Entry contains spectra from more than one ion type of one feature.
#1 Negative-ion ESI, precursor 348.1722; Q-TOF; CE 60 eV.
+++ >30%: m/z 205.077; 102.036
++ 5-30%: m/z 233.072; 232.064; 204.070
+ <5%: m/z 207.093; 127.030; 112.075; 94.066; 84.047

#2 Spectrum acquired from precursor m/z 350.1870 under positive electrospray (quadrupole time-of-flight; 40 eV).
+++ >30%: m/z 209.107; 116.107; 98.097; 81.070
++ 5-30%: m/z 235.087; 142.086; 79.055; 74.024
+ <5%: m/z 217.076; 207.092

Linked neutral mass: 349.1795 from 348.1722 as [M-H]-; 349.1797 from 350.1870 as [M+H]+
Question: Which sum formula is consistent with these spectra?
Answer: C21H23N3O2
Question: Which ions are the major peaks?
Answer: from the [M+H]+ precursor, 209.107 C14H13N2+; 116.107 C6H14NO+; 98.097 C6H12N+; 81.070 C6H9+; 79.055 C6H7+
Question: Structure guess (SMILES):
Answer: c1cccc2c(NC(=O)N3CC(O)CCC3C)c(-c3ccccc3)[nH]c12
